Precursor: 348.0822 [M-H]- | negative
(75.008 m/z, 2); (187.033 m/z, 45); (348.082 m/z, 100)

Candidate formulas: C13H21Cl2N5S (0.0 ppm), C11H19F3NO6P (-2.1 ppm), C19H15N3O2S (+2.8 ppm); 49 CHNOPSFCl formulas within 5 ppm. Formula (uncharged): C19H15N3O2S. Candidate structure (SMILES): Cc1cccc2sc(N(Cc3ccccc3)C(=O)c3ccno3)nc12. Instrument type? Orbitrap ID-X. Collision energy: NCE 20%.
